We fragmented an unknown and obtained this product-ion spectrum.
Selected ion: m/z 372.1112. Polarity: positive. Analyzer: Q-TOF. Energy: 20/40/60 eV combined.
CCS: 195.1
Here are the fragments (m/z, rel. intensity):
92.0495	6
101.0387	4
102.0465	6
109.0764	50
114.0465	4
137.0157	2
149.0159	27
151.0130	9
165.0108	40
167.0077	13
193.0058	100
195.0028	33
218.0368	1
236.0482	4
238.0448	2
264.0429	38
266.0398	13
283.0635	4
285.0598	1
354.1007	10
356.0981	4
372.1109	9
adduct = [M+H]+
neutral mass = 371.1037
precursor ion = C19H19ClN3O3+
fragments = 193.0058 C10H6ClO2+, 165.0108 C9H6ClO+, 109.0764 C6H9N2+
formula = C19H18ClN3O3
rdbe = 12
groups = amide; benzene ring; pyridine; aryl chloride
smiles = Cc1ccnc(NC(=O)CN(C)C(=O)C2=Cc3cc(Cl)ccc3OC2)c1
